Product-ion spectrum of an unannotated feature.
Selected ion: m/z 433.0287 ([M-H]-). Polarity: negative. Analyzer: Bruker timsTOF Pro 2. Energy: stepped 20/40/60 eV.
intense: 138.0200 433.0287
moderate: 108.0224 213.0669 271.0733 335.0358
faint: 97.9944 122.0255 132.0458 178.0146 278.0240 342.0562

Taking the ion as [M-H]-, the neutral mass is 433.0287 + 1.0073 = 434.0360 Da.
Mass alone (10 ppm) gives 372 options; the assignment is C17H14N4O6S2, error +1.2 ppm, RDBE 13.
How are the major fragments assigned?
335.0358 C14H11N2O6S-, loss of C3H2N2S
271.0733 C14H11N2O4-, loss of C3H2N2O2S2
138.0200 C6H4NO3-, loss of C11H9N3O3S2
132.0458 C8H6NO-, loss of C9H7N3O5S2
Give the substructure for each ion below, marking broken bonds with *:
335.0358 *S(=O)(=O)c1ccc(NC(=O)COc2ccc([N+](=O)[O-])cc2)cc1
271.0733 *c1ccc(NC(=O)COc2ccc([N+](=O)[O-])cc2)cc1
138.0200 *Oc1ccc([N+](=O)[O-])cc1
132.0458 *CC(=O)Nc1ccc(*)cc1
Solution: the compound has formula C17H14N4O6S2 and SMILES c1cc([N+](=O)[O-])ccc1OCC(=O)Nc1ccc(S(=O)(=O)Nc2nccs2)cc1.
